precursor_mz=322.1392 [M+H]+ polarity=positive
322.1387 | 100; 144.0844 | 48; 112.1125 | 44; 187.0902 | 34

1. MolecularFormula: C16H20FN3OS
2. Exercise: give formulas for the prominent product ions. 144.0844 C7H14NS+; 112.1125 C7H14N+
3. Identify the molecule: 3-[({5-[(2-fluorophenyl)methyl]-1,3,4-oxadiazol-2-yl}sulfanyl)methyl]-1-methylpiperidine
4. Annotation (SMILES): CN1CCCC(CSc2nnc(Cc3ccccc3F)o2)C1
5. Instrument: Bruker timsTOF Pro 2
6. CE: 20 eV
7. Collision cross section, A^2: 177.1
